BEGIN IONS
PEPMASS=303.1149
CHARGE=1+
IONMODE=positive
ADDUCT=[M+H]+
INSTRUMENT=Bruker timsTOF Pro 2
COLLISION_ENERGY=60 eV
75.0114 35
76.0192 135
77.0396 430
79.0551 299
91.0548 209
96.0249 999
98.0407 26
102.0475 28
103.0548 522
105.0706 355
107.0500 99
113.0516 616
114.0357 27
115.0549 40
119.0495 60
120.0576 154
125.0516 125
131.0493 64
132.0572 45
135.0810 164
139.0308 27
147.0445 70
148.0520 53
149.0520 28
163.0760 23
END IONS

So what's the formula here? C16H15FN2O3. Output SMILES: COc1ccc2c(c1)CC(C(=O)Nc1ccc(F)cn1)CO2. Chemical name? N-(5-fluoropyridin-2-yl)-6-methoxy-3,4-dihydro-2H-1-benzopyran-3-carboxamide.
